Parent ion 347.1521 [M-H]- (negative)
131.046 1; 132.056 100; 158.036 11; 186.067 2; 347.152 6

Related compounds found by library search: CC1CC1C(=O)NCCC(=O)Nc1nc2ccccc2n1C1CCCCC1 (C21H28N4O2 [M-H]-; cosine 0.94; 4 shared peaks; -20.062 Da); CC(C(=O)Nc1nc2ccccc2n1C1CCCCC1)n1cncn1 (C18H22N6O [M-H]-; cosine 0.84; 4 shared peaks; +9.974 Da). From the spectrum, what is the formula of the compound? C20H20N4O2. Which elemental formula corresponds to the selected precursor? C20H19N4O2-. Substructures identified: amide, lactam, benzene ring, pyrazole. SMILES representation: O=C(Nc1cccc2cn[nH]c12)C1CCC(=O)N1Cc1ccc(C)cc1. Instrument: Bruker timsTOF Pro 2. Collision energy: 40 eV. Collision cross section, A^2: 199.5.
